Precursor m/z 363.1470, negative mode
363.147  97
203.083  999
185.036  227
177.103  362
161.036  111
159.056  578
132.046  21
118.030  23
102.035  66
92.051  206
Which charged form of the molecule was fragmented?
[M-H]-
Composition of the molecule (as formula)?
C20H20N4O3
Assign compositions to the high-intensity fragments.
203.083 C11H11N2O2-; 177.103 C10H13N2O-; 159.056 C9H7N2O-
What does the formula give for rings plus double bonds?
13
Output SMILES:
CCCNC(=O)c1ccccc1NC(=O)Cc1n[nH]c(=O)c2ccccc12
Instrument:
Bruker timsTOF Pro 2
Energy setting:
20/40/60 eV combined
Collision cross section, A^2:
186.6
